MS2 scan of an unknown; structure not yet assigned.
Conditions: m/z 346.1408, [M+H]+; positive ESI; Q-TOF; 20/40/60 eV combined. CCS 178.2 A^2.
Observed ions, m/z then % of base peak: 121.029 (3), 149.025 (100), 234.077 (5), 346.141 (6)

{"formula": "C17H19N3O5", "smiles": "CC(C)c1nnc(C2COCCN2C(=O)c2cccc3c2OCO3)o1"}
